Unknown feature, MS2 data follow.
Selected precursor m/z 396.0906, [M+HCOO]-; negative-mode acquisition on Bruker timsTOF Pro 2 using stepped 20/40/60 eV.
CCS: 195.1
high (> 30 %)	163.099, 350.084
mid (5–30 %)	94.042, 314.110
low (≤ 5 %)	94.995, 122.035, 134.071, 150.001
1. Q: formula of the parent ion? C16H19ClN5O3S-
2. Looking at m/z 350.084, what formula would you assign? C15H17ClN5OS-
3. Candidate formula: C15H18ClN5OS
4. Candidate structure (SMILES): O=C(NCCc1ccc(Cl)s1)N1CCN(c2cnccn2)CC1
5. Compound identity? N-[2-(5-chlorothiophen-2-yl)ethyl]-4-(pyrazin-2-yl)piperazine-1-carboxamide
